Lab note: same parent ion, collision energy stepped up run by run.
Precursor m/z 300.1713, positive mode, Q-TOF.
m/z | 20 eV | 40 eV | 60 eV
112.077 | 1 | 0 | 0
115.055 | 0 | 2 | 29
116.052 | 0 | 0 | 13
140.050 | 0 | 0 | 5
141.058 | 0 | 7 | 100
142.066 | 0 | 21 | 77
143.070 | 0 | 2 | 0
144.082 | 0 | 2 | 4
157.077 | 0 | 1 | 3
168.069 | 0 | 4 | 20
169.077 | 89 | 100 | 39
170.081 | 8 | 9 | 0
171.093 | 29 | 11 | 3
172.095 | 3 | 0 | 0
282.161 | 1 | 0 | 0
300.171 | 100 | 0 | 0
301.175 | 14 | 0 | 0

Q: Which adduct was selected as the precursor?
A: [M+H]+
Q: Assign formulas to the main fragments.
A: 171.093 C11H11N2+, 169.077 C11H9N2+, 168.069 C11H8N2+, 116.052 C8H6N+
Q: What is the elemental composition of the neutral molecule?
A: C17H21N3O2
Q: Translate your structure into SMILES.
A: OCC1CN(Cc2ccc(-c3ccccn3)nc2)CCC1O
